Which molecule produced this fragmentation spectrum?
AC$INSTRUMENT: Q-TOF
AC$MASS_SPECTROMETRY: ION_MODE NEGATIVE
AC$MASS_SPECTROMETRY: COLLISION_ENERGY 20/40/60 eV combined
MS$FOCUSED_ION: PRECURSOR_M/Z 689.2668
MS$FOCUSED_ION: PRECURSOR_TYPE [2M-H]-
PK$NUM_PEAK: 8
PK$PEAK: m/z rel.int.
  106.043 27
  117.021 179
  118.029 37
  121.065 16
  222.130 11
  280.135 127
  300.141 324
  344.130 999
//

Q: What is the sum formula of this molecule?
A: C19H20FNO4
Q: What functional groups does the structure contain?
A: carboxylic acid, amide, methoxy, benzene ring, aryl fluoride
Q: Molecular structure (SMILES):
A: COc1ccccc1CC(C)(C)NC(=O)c1ccc(C(=O)O)cc1F
